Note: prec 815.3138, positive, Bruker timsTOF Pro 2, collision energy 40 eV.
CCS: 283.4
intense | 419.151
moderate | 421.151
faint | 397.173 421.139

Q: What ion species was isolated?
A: [2M+Na]+
Q: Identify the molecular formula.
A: C21H24N4O2S
Q: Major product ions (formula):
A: 419.151 C21H24N4NaO2S+
